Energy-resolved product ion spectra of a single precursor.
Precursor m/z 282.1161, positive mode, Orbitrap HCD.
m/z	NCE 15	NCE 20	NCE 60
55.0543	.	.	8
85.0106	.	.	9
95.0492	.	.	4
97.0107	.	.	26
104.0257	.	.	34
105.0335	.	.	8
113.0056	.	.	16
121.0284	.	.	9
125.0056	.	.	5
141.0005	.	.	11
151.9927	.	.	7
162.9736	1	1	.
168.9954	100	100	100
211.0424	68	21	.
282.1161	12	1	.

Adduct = [M+H]+
Fragments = 211.0424 C10H11O3S+; 168.9954 C7H5O3S+; 141.0005 C6H5O2S+; 113.0056 C5H5OS+; 104.0257 C7H4O+; 97.0107 C5H5S+
Formula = C14H19NO3S
Smiles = CC(C)S(=O)(=O)c1ccccc1C(=O)NC1CCC1
